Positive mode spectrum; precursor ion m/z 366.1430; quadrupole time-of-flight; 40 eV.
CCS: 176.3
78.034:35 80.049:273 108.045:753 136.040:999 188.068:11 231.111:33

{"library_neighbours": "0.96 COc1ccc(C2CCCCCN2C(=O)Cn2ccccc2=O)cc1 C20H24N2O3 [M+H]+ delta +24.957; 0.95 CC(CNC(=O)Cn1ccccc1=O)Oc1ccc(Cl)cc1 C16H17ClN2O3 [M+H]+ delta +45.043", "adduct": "[M+H]+", "candidate_formulas": "C11H18F3N9S (-0.2 ppm), C18H18F3N3O2 (+1.7 ppm), C16H23F3NO3P (-2.9 ppm), C15H22F3N3O2S (-7.6 ppm), C16H20FN5O2S (+9.7 ppm); 88 CHNOPSFCl formulas within 10 ppm", "formula": "C18H18F3N3O2", "fragments": "231.111 C11H14F3N2+; 136.040 C7H6NO2+; 108.045 C6H6NO+; 80.049 C5H6N+; 78.034 C5H4N+", "rdbe": "10", "groups": "amide; aniline nitrogen; benzene ring; pyridine; piperazine; trifluoromethyl", "smiles": "O=C(Cn1ccccc1=O)N1CCN(c2cccc(C(F)(F)F)c2)CC1"}
